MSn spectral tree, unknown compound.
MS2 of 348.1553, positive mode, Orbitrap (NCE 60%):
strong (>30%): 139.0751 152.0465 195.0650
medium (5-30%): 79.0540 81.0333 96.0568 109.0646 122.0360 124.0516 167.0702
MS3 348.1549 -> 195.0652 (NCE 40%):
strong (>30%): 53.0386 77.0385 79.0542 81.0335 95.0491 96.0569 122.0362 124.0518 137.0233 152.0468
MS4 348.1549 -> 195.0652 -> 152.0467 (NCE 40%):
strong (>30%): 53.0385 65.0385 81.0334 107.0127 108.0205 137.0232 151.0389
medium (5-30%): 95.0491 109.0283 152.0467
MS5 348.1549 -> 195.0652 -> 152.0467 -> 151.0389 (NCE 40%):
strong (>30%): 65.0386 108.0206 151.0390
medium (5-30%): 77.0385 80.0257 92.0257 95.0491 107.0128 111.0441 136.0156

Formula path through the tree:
C17H22N3O5+ -(C7H11N3O)-> C10H11O4+ -(C2H3O)-> C8H8O3+ -(H)-> C8H7O3+
{"adduct": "[M+H]+", "formula": "C17H21N3O5", "smiles": "COc1cc(C(=O)NCc2nc(=O)c(C)c(C)[nH]2)cc(OC)c1OC"}
